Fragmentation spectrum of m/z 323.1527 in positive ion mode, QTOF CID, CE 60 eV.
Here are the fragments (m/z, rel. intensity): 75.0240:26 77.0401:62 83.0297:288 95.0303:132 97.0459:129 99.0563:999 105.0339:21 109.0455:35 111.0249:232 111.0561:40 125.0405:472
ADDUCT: [M+H]+
FORMULA: C15H19FN4O3
SMILES: Cc1noc(CCNC(=O)NC(C)COc2ccccc2F)n1
